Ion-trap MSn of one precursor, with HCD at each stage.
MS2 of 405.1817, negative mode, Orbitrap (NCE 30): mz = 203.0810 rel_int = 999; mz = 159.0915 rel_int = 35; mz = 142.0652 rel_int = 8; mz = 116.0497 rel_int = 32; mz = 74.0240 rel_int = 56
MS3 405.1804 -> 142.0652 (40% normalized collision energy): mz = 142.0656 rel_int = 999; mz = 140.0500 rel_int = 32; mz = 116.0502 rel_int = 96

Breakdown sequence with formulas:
C24H25N2O4- -(C14H17NO4)-> C10H8N-
Adduct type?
[M-H]-
Best-fit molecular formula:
C24H26N2O4
What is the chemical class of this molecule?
Carboxylic acids and derivatives
Structure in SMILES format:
CC1(C)CCc2cc(CC(=O)NC(Cc3c[nH]c4ccccc34)C(=O)O)ccc2O1
